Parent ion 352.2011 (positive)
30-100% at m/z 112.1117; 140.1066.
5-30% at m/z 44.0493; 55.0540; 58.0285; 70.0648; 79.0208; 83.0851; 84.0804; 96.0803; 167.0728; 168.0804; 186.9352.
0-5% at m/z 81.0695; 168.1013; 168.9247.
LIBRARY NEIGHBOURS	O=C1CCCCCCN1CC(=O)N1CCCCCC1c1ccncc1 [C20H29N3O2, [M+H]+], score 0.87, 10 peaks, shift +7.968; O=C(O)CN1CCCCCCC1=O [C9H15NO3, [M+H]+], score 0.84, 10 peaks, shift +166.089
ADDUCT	[M+H]+
FORMULA	C21H25N3O2
FRAGMENTS	168.0804 C12H10N+; 140.1066 C8H14NO+; 112.1117 C7H14N+; 96.0803 C6H10N+; 44.0493 C2H6N+
RDBE	11
GROUPS	amide; lactam; benzene ring; pyridine
SMILES	O=C1CCCCCCN1CC(=O)NC(c1ccccc1)c1ccccn1
INSTRUMENT	Orbitrap ID-X
COLLISION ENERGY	60% (normalized)
